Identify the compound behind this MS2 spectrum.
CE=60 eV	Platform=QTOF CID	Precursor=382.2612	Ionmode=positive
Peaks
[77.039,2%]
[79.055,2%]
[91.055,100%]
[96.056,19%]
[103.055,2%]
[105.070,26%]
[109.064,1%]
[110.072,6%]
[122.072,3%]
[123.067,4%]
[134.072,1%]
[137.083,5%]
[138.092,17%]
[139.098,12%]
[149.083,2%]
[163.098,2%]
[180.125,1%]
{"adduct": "[M+H]+", "neutral_mass": "381.2529", "fragments": "139.098 C6H11N4+, 138.092 C8H12NO+, 105.070 C8H9+, 96.056 C4H6N3+, 91.055 C7H7+", "formula": "C22H31N5O", "smiles": "CC(C)C(Cc1ccccc1)C(=O)N1CCC(N(C)Cc2nccc(N)n2)C1", "name": "1-(3-{[(4-aminopyrimidin-2-yl)methyl](methyl)amino}pyrrolidin-1-yl)-2-benzyl-3-methylbutan-1-one"}
